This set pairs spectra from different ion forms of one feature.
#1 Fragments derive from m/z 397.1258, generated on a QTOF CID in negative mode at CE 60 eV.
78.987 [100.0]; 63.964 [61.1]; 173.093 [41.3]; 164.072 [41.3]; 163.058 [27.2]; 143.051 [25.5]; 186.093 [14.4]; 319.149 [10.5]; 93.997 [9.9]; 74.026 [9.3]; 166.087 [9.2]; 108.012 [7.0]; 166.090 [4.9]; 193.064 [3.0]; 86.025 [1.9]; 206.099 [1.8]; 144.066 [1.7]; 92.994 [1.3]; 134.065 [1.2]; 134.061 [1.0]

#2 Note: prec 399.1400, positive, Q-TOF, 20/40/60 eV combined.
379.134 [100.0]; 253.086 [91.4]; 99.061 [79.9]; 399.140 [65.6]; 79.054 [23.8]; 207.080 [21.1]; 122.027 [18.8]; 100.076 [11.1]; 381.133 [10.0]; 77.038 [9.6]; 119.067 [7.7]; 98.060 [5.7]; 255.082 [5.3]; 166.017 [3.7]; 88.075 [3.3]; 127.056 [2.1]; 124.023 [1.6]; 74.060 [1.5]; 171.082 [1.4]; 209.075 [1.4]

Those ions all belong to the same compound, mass 398.1331 from 397.1258 as [M-H]-; 398.1327 from 399.1400 as [M+H]+.
Molecular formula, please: C15H24F2N2O6S
What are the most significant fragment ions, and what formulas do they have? from the [M+H]+ precursor, 379.134 C15H24FN2O6S+; 207.080 C7H15N2O3S+; 122.027 C3H8NO2S+; 99.061 C6H8F+; 79.054 C6H7+
Structure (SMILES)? O=S(C)(=O)N(CC(=O)O)CC1CN(C(=O)C2CCC(F)(F)CC2)CCO1
